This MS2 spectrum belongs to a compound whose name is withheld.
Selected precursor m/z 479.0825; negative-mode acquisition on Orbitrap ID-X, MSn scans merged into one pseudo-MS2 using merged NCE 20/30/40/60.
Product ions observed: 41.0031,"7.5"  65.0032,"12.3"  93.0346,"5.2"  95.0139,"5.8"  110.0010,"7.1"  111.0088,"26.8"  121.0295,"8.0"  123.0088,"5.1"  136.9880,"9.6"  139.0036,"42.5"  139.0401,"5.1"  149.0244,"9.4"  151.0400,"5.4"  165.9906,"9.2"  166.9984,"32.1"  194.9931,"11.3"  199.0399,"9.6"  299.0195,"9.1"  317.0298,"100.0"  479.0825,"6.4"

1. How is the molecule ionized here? [M-H]-
2. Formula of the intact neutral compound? C21H20O13
3. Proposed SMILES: O=c1c(O)c(-c2ccc(O)c(O)c2)oc2c(OC3OC(CO)C(O)C(O)C3O)c(O)cc(O)c12
4. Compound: Gossypin
5. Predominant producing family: Crassulaceae
